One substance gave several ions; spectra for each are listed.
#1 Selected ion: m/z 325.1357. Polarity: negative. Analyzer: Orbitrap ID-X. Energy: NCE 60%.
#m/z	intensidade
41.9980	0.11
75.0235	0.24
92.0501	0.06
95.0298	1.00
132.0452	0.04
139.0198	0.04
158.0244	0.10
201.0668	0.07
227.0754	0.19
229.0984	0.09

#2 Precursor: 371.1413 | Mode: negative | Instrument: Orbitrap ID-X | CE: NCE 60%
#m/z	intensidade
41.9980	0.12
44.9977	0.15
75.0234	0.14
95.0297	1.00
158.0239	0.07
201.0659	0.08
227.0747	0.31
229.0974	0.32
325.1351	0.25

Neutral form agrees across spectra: 326.1430 from 325.1357 as [M-H]-; 326.1431 from 371.1413 as [M+HCOO]-.
FORMULA: C19H19FN2O2
FRAGMENTS: from the [M-H]- precursor, 227.0754 C14H10FNO-, 158.0244 C9H4NO2-, 95.0298 C6H4F-, 75.0235 C6H3-, 41.9980 CNO-
SMILES: O=C(Nc1ccc(CC(=O)N2CCCC2)cc1)c1cccc(F)c1
